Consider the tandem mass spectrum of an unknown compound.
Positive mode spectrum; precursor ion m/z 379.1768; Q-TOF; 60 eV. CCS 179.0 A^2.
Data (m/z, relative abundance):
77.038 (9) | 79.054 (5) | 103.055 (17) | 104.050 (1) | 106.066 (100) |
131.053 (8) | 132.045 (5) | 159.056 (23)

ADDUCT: [M+H]+
FORMULA: C21H22N4O3
SMILES: O=C(Cc1n[nH]c(=O)c2ccccc12)Nc1ccc(CN2CCOCC2)cc1
